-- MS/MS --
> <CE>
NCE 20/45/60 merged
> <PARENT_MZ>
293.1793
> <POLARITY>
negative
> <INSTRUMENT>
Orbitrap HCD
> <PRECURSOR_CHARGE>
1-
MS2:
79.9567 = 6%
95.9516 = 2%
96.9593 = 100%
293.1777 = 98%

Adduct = [M-H]-
Neutral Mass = 294.1865
Candidate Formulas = C14H30O4S (+0.3 ppm), C12H24F2N4O2 (-0.5 ppm), C15H23FN4O (+3.4 ppm), C15H26N4S (-4.2 ppm), C15H31FS2 (+4.9 ppm); 8 CHNOPSFCl formulas within 5 ppm
Formula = C14H30O4S
Class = Organic acids and derivatives > Organic sulfuric acids and derivatives > Sulfuric acid esters
Smiles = C(CCCCCCCCC)CCCCOS(=O)(=O)O
Name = myristyl sulfate
